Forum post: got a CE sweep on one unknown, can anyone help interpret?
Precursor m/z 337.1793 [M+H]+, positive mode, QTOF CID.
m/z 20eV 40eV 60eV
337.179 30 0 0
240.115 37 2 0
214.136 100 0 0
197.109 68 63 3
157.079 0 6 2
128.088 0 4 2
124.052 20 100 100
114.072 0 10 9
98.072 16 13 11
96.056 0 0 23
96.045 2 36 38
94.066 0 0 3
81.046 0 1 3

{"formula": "C15H21FN6O2", "smiles": "Cc1cc(CN2CC(F)CC2CNC(=O)Nc2ccn(C)n2)on1"}
